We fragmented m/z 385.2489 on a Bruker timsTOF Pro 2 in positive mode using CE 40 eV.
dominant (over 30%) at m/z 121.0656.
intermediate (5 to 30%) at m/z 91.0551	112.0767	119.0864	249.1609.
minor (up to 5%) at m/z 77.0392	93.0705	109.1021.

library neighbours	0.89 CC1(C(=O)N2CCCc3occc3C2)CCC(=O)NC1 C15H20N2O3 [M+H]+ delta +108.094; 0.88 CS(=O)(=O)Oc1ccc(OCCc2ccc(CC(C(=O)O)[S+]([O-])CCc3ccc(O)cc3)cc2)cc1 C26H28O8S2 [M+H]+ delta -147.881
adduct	[M+H]+
formula	C23H32N2O3
fragments	249.1609 C14H21N2O2+, 121.0656 C8H9O+, 119.0864 C9H11+, 112.0767 C6H10NO+, 91.0551 C7H7+
diagnostic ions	121.0656 = methoxybenzyl; 91.0551 = benzyl/tropylium; 77.0392 = phenyl
smiles	COc1ccc(CNC(=O)C2CCN(C(=O)C3CC3C3CCCC3)CC2)cc1
